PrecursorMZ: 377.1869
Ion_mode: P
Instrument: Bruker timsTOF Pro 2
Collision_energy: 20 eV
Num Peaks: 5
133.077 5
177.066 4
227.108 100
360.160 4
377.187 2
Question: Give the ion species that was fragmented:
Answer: [M+H]+
Question: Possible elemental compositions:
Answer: C20H31ClF2S (-1.8 ppm), C23H24N2O3 (+2.5 ppm), C16H21FN8O2 (+6.6 ppm); 76 CHNOPSFCl formulas within 10 ppm
Question: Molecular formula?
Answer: C23H24N2O3
Question: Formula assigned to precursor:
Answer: C23H25N2O3+
Question: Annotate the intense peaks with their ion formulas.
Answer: 227.108 C15H15O2+, 177.066 C9H9N2O2+, 133.077 C8H9N2+
Question: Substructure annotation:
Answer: amide; benzene ring; furan
Question: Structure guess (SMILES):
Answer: CC(C)(C)c1ccc(-c2ccc(C(=O)Nc3ccccc3CC(N)=O)o2)cc1
Question: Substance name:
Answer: 5-(4-tert-butylphenyl)-N-[2-(carbamoylmethyl)phenyl]furan-2-carboxamide
